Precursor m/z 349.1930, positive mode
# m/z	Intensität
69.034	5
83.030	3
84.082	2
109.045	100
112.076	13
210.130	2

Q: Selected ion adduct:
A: [M+H]+
Q: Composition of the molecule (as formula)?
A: C19H25FN2O3
Q: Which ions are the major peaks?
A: 112.076 C6H10NO+; 109.045 C7H6F+; 69.034 C4H5O+
Q: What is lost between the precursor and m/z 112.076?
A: C13H16FNO2
Q: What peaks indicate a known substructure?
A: 109.045 = fluorobenzyl, 84.082 = tetrahydropyridinium (piperidine type)
Q: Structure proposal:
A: CC1CC(=O)NC(C(=O)N2CCC(OCc3ccc(F)cc3)CC2)C1
Q: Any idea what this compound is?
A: (4S,6S)-6-{4-[(4-fluorophenyl)methoxy]piperidine-1-carbonyl}-4-methylpiperidin-2-one
Q: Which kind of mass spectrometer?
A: Bruker timsTOF Pro 2
Q: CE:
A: 40 eV
Q: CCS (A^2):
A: 175.9
